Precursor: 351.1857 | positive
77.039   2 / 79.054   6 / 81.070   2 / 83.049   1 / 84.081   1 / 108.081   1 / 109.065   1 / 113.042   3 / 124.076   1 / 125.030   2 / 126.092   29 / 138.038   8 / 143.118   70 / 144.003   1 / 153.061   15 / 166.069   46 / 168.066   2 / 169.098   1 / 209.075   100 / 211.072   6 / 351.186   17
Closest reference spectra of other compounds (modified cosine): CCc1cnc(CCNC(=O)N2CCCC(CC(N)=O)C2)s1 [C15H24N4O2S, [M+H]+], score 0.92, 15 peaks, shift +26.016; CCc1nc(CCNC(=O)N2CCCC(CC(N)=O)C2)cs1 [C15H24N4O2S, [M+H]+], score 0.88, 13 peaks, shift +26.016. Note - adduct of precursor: [M+H]+. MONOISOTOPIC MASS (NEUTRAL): 350.1776. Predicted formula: C17H26N4O2S. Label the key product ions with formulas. 209.075 C10H13N2OS+; 166.069 C9H12NS+; 143.118 C7H15N2O+. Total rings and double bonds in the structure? 7. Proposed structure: NC(=O)CC1CCCN(C(=O)NCCc2nc3c(s2)CCCC3)C1. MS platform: Bruker timsTOF Pro 2. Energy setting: 20/40/60 eV combined. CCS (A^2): 184.8.
